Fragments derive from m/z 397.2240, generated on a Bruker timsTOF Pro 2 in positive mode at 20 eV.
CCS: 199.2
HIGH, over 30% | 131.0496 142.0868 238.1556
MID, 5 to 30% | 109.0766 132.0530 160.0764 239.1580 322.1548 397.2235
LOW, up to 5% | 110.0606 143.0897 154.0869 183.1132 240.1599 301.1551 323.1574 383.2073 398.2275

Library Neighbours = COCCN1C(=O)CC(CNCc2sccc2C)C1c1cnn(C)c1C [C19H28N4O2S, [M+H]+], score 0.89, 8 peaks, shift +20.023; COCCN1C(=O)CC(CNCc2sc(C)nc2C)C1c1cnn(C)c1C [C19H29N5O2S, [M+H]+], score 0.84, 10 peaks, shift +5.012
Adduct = [M+H]+
Formula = C22H28N4O3
Fragments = 322.1548 C19H20N3O2+; 238.1556 C12H20N3O2+; 160.0764 C10H10NO+; 142.0868 C7H12NO2+; 131.0496 C9H7O+; 109.0766 C6H9N2+
Rdbe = 11
Smiles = COCCN1C(=O)CC(CNCc2cc3ccccc3o2)C1c1cnn(C)c1C
